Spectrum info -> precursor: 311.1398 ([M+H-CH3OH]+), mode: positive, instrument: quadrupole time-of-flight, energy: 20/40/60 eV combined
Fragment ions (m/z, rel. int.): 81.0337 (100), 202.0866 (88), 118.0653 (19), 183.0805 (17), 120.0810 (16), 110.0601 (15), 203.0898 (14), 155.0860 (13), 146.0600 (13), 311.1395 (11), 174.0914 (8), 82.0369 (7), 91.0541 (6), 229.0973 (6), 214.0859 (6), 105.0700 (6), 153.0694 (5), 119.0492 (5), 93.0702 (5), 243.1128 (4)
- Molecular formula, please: C19H22N2O4
- Substructures: amide, lactam, methoxy, benzene ring, furan
- Which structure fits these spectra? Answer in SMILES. c1ccoc1CN1CC(C(=O)NCc2ccccc2COC)CC1=O
